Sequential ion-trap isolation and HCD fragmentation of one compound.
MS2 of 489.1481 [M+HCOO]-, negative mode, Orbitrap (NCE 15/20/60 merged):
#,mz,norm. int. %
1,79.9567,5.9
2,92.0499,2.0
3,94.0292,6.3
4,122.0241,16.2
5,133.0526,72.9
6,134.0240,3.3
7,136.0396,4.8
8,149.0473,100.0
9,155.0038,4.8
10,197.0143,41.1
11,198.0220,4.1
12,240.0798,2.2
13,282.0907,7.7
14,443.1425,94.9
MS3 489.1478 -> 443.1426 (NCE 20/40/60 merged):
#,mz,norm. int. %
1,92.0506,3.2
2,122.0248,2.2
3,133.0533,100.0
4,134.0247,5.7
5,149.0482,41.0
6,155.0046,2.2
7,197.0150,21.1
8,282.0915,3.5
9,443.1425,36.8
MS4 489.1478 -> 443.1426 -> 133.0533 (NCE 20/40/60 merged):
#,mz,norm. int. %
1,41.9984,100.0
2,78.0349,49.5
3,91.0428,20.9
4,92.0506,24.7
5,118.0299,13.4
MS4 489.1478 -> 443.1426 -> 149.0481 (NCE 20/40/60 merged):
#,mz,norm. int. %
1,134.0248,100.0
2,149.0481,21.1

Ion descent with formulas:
C19H29N4O7S2- -(CH2O2)-> C18H27N4O5S2- -(C10H20N3O4S2)-> C8H7NO-
FORMULA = C18H28N4O5S2
SMILES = CC(=O)Nc1ccc(S(=O)(=O)N2CCN(S(=O)(=O)N3CCCCCC3)CC2)cc1
